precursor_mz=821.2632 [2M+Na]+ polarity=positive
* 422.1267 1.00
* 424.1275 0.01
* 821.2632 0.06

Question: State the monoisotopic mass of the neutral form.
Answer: 399.1365
Question: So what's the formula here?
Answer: C19H21N5O3S
Question: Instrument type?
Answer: Bruker timsTOF Pro 2
Question: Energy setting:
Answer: 20 eV
Question: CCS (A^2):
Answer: 264.9
